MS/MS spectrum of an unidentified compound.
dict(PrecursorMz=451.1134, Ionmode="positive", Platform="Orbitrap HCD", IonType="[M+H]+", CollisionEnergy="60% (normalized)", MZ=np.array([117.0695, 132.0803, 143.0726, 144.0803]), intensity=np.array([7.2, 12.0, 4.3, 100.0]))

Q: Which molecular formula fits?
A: C21H23FN2O4S2
Q: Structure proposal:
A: Cc1cc(S(=O)(=O)C2CS(=O)(=O)CC2NCCc2c[nH]c3ccccc23)ccc1F
